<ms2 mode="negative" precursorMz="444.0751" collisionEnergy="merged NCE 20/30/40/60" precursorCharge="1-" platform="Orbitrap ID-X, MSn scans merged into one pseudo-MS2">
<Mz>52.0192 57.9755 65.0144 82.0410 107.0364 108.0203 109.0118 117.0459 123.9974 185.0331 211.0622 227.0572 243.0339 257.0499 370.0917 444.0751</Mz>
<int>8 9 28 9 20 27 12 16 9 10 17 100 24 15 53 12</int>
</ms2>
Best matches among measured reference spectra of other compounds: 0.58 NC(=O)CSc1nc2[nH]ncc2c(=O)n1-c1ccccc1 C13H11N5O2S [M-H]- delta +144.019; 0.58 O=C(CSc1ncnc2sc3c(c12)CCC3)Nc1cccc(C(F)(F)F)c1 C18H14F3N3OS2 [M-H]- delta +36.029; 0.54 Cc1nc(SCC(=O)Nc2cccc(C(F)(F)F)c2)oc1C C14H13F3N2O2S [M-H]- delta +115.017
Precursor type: [M-H]-
Monoisotopic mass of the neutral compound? 445.0820
Possible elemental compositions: C22H12FN5O5 (+0.3 ppm), C20H14F3N5O2S (+0.8 ppm), C17H30Cl2NO2PS2 (-2.0 ppm), C17H21ClF4NO4P (-2.0 ppm); 152 CHNOPSFCl formulas within 5 ppm
Based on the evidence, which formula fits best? C20H14F3N5O2S
Note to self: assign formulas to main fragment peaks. 257.0499 C12H9N4OS-; 243.0339 C11H7N4OS-; 211.0622 C11H7N4O-; 107.0364 C4H3N4-; 57.9755 CNS-
Canonical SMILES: O=C(CSc1nc2[nH]ncc2c(=O)n1-c1ccccc1)Nc1cccc(C(F)(F)F)c1
